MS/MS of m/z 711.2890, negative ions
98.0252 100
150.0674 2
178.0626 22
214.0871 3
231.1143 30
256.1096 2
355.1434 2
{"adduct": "[2M-H]-", "formula": "C18H20N4O4", "fragments": "231.1143 C13H15N2O2-, 178.0626 C8H8N3O2-, 98.0252 C4H4NO2-", "smiles": "CCc1ccc(N2CC(C(=O)Nc3ccn(CC(=O)O)n3)CC2=O)cc1", "instrument": "Bruker timsTOF Pro 2", "collision_energy": "60 eV", "ccs": "266.1"}
